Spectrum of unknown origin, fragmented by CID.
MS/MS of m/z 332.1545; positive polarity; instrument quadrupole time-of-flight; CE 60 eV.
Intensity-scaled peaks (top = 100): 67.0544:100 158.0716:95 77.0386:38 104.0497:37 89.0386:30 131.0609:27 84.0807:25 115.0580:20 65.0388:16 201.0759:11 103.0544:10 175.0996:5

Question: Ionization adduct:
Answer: [M+H]+
Question: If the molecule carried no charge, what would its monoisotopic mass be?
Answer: 331.1467
Question: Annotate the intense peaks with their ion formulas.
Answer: 158.0716 C9H8N3+; 131.0609 C8H7N2+; 115.0580 C6H11S+; 104.0497 C7H6N+; 89.0386 C7H5+; 84.0807 C5H10N+; 77.0386 C6H5+; 67.0544 C5H7+
Question: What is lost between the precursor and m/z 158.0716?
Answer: C7H14N2OS
Question: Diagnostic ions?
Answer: 77.0386 = phenyl
Question: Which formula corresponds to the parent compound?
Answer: C16H21N5OS
Question: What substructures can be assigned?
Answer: urea; thioether; benzene ring
Question: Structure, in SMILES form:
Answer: CSC1CCCC1NC(=O)NCc1cccc(-n2cncn2)c1
